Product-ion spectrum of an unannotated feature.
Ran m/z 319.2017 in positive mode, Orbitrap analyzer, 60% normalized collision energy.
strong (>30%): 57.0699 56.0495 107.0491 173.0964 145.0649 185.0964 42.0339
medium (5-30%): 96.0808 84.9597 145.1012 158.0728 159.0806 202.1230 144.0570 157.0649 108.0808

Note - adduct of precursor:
[M+H]+
Anyone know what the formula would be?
C18H26N2O3
Structure, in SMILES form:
C1C(N)c2ccccc2OC12CCN(C(=O)OC(C)(C)C)CC2
